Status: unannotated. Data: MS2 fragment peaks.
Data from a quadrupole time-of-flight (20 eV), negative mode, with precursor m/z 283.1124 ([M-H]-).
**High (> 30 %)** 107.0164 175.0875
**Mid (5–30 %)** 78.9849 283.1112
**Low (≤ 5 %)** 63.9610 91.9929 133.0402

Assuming [M-H]-, subtracting the adduct gives 283.1124 + 1.0073 = 284.1197 Da for the neutral.
32 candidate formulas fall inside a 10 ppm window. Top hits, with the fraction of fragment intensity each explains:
C13H20N2O3S +0.7 ppm, 100%
C11H25O4PS -5.1 ppm, 100%
C12H25ClO3S -5.7 ppm, 100%
Fragment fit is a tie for C13H20N2O3S and C11H25O4PS. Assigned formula C13H20N2O3S (+0.7 ppm, RDBE 5).
Can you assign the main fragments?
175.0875 C10H11N2O-, loss of C3H8O2S
133.0402 C7H5N2O-, loss of C6H14O2S
107.0164 C3H7O2S-, loss of C10H12N2O
91.9929 C2H4O2S-, loss of C11H15N2O
78.9849 CH3O2S-, loss of C12H16N2O
Assign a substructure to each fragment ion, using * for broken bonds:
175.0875 *C(=O)Nc1ccccc1NCCC
133.0402 *Nc1ccccc1NC(*)=O
107.0164 *C(C)S(C)(=O)=O
78.9849 *S(C)(=O)=O
Confirmed: c1cccc(NC(=O)C(C)S(C)(=O)=O)c1NCCC (C13H20N2O3S).
This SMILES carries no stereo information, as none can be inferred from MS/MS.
